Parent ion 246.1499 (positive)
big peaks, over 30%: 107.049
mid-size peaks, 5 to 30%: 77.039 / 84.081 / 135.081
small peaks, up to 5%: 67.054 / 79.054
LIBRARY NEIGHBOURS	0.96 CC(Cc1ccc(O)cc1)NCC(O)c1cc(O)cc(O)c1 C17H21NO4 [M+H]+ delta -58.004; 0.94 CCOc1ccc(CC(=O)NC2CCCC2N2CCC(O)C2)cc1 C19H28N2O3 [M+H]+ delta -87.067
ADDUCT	[M+H-H2O]+
FORMULA	C15H21NO3
DIAGNOSTIC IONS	107.049 = hydroxybenzyl; 77.039 = phenyl
SMILES	CCOc1ccc(CC(=O)NCC2(O)CCC2)cc1
INSTRUMENT	Bruker timsTOF Pro 2
COLLISION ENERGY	40 eV
CCS	162.4
